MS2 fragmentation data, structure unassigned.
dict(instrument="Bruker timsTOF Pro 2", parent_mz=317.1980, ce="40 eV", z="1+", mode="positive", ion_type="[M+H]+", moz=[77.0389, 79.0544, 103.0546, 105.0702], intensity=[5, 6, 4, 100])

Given [M+H]+, one obtains M = 317.1980 - 1.0073 = 316.1907 Da.
Mass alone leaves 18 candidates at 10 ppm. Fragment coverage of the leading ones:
C10H24N10S +0.4 ppm, 100%
C17H24N4O2 +2.5 ppm, 100%
C12H22F2N8 -8.9 ppm, 100%
On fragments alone C17H24N4O2 and C10H24N10S are a draw. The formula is C17H24N4O2 (+2.5 ppm, RDBE 8).
Sub-formulas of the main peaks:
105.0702 C8H9+, loss of C9H16N4O2
103.0546 C8H7+, loss of C9H18N4O2
79.0544 C6H7+, loss of C11H18N4O2
77.0389 C6H5+, loss of C11H20N4O2; phenyl
Taken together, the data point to Cc1ccc(CN2CCC(NC(=O)N3CC(=O)N(C)C3)C2)cc1 (C17H24N4O2).
